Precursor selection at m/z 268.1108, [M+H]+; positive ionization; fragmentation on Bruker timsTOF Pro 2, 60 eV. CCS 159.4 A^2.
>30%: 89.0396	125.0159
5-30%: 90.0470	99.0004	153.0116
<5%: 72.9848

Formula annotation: C14H18ClNO2. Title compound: 3-chloro-2-methyl-N-[1-(oxolan-3-yl)ethyl]benzamide. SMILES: Cc1c(Cl)cccc1C(=O)NC(C)C1CCOC1.
